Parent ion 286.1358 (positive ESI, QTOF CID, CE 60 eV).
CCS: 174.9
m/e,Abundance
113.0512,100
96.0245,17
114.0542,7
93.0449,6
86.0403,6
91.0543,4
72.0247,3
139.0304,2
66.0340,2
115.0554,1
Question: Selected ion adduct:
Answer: [M+H]+
Question: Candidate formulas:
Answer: C13H17F2N3O2 (-1.3 ppm), C16H16FN3O (+2.7 ppm), C8H20FN5O3S (+5.0 ppm), C11H22F2NO3P (-7.1 ppm), C11H25ClNO3P (+8.6 ppm); 21 CHNOPSFCl formulas within 10 ppm
Question: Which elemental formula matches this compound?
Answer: C16H16FN3O
Question: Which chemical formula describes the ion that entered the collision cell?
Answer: C16H17FN3O+
Question: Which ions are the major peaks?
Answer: 113.0512 C5H6FN2+, 96.0245 C5H3FN+, 93.0449 C5H5N2+, 91.0543 C7H7+
Question: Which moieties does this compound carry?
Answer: urea, benzene ring, pyridine, aryl fluoride
Question: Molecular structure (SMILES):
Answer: O=C(NCC1CC1c1ccccc1)Nc1ccncc1F
